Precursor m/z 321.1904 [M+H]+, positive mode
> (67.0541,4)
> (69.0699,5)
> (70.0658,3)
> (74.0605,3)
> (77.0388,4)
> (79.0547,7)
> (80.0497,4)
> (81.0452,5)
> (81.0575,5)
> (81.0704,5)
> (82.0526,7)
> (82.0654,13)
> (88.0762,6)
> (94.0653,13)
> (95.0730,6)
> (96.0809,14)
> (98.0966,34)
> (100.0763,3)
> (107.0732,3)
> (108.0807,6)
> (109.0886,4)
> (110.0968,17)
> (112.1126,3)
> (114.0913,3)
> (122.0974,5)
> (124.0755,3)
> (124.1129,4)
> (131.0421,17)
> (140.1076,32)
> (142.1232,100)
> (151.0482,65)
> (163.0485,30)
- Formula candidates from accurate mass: C10H25N8O2P (-2.1 ppm), C14H23F3N4O (+2.3 ppm), C16H32O2S2 (-3.9 ppm), C19H28O2S (+6.6 ppm), C7H20F4N10 (+7.1 ppm); 20 CHNOPSFCl formulas within 10 ppm
- Deduce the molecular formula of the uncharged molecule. C14H23F3N4O
- What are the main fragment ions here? 163.0485 C6H6F3N2+, 151.0482 C5H6F3N2+, 142.1232 C8H16NO+, 140.1076 C8H14NO+, 131.0421 C5H5F2N2+, 110.0968 C7H12N+, 98.0966 C6H12N+, 96.0809 C6H10N+
- Single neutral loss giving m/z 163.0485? C8H18N2O
- What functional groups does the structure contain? alcohol; secondary amine; tertiary amine; piperidine; imidazole; trifluoromethyl
- SMILES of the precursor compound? OCCN1CCC(CNCc2nccn2CC(F)(F)F)CC1
- Which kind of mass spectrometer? Bruker timsTOF Pro 2
- CE: 60 eV
- CCS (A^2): 165.3
